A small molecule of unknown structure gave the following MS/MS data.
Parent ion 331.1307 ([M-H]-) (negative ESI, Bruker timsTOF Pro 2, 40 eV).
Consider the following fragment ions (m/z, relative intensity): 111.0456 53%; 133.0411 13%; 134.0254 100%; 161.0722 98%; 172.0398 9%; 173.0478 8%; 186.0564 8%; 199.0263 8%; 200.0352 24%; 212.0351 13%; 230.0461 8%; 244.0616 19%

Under [M-H]-, neutral M equals 331.1307 + 1.0073 = 332.1380 Da.
Formula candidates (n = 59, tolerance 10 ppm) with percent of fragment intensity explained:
C17H20N2O5 +2.3 ppm, 100%
C10H18ClFN10 -2.6 ppm, 92%
C12H21ClN6O3 +4.8 ppm, 93%
C11H21N6O4P +5.4 ppm, 93%
C17H20N2O5 (+2.3 ppm, RDBE 9) gives the best fit to the product ions.
MS2 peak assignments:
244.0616 C13H10NO4-, loss of C4H9NO
200.0352 C11H6NO3-, loss of C6H13NO2
161.0722 C9H9N2O-, loss of C8H10O4
134.0254 C7H4NO2-, loss of C10H15NO3
111.0456 C6H7O2-, loss of C11H12N2O3
These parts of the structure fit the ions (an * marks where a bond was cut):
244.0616 *Oc1cccc(NC(=O)c2ccc(COC)o2)c1
200.0352 *Oc1cccc(NC(=O)c2ccc(*)o2)c1
134.0254 *Oc1cccc(NC(*)=O)c1
111.0456 *c1ccc(COC)o1
Answer: C17H20N2O5, CCNC(=O)COc1cccc(NC(=O)c2ccc(COC)o2)c1
